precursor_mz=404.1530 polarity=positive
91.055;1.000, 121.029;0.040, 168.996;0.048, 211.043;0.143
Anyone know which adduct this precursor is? [M+H]+
Chemical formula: C21H25NO5S
Molecular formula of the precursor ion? C21H26NO5S+
Annotated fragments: 211.043 C10H11O3S+, 168.996 C7H5O3S+, 91.055 C7H7+
What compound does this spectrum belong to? 3-{N-benzyl-1-[4-(propane-2-sulfonyl)phenyl]formamido}-2-methylpropanoic acid
Structure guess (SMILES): CC(CN(Cc1ccccc1)C(=O)c1ccc(S(=O)(=O)C(C)C)cc1)C(=O)O
MS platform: Bruker timsTOF Pro 2
Which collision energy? 40 eV
CCS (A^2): 200.1
